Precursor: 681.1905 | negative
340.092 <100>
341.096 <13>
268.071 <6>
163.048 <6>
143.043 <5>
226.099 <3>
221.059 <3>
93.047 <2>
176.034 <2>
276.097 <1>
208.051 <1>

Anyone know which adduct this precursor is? [2M-H]-. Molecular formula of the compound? C15H14F3N3O3. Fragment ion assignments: 340.092 C15H13F3N3O3-, 226.099 C13H12N3O-, 143.043 C6H5F2N2-. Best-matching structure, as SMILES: CCn1ncc(C(=O)NCc2cccc(C(=O)O)c2)c1C(F)(F)F. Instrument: Bruker timsTOF Pro 2. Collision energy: stepped 20/40/60 eV. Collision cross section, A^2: 251.4.
